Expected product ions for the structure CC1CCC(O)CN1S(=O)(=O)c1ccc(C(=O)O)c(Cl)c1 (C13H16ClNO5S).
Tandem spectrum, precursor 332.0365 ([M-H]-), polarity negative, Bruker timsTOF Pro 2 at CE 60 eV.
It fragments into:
n	mass/charge	INTENSITY	annotation
1	80.9795	3
2	111.0008	46	C6H4Cl-
3	126.9942	100	C6H4ClO-
4	174.9643	10	C6H4ClO2S-
